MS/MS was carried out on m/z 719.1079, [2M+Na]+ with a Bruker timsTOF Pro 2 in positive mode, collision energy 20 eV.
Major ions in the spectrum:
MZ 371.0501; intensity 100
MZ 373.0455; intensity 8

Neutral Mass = 348.0602
Formula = C16H16N2O3S2
